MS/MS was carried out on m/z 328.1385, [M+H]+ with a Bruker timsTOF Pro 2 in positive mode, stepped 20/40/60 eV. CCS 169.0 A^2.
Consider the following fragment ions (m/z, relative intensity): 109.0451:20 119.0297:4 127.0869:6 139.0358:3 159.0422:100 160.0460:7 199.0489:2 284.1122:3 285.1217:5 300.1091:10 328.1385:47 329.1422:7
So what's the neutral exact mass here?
327.1307
What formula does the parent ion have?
C14H17F3N5O+
Main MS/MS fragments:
300.1091 C12H13F3N5O+, 159.0422 C8H6F3+, 109.0451 C7H6F+
Give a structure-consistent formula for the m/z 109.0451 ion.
C7H6F+
Name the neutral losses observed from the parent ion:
C2H4 (ethylene) to 300.1091
MolecularFormula:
C14H16F3N5O
Rings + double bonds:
8
Anyone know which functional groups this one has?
benzene ring, trifluoromethyl
Chemical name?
4-(1-{[3-(trifluoromethyl)phenyl]methyl}-1H-1,2,3,4-tetrazol-5-yl)-1,4-oxazepane
Annotation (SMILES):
FC(F)(F)c1cccc(Cn2nnnc2N2CCCOCC2)c1
